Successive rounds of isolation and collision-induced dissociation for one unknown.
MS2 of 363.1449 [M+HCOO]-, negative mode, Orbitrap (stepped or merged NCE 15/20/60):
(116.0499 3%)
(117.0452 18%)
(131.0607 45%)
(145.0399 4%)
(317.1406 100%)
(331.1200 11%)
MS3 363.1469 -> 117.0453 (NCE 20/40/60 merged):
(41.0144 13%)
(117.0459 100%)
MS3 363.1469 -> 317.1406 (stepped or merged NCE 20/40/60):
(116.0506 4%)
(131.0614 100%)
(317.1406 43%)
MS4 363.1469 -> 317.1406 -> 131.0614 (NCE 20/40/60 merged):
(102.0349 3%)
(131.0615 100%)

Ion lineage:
C20H19N4O3- -(CH2O2)-> C19H17N4O- -(C11H10N2O)-> C8H7N2-
Formula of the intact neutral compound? C19H18N4O. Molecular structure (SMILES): O=C(NCCn1ccc2ccccc21)Nc1c[nH]c2ccccc12.
